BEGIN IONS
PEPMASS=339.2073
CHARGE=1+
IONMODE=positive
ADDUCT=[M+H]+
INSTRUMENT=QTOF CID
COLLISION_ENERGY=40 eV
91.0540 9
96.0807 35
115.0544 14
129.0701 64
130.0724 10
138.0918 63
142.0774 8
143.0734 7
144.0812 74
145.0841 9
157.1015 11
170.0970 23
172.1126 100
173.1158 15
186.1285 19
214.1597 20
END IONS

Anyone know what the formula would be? C21H26N2O2. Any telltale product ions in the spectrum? 91.0540 = benzyl/tropylium. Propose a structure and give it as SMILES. Cc1noc(C)c1C(C)(C)C(=O)N1Cc2ccccc2C2(CCC2)C1.
